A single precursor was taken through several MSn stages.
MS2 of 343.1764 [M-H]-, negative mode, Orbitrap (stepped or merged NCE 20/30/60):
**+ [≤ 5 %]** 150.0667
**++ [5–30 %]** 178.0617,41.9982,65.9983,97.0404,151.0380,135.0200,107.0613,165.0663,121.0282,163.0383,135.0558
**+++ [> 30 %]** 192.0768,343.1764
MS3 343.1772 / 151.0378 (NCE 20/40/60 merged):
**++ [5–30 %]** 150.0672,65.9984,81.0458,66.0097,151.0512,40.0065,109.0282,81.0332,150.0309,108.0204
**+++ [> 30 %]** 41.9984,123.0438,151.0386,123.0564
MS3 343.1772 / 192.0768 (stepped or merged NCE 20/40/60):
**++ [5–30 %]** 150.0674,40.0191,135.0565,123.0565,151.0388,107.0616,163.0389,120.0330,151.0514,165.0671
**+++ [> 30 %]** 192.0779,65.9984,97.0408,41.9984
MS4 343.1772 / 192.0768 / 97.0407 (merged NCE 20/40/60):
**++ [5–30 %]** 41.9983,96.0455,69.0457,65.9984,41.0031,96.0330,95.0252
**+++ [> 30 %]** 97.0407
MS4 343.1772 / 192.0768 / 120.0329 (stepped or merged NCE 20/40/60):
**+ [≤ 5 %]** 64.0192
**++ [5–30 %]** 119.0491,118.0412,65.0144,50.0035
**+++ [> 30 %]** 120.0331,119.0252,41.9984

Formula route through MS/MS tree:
C18H23N4O3-, minus C12H18NO gives C6H5N3O2-
C18H23N4O3-, minus C9H13NO gives C9H10N3O2-
Write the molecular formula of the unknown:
C18H24N4O3
Assigned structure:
CCc1noc2nc(C)n(CC(=O)NCCC3=CCCCC3)c(=O)c12
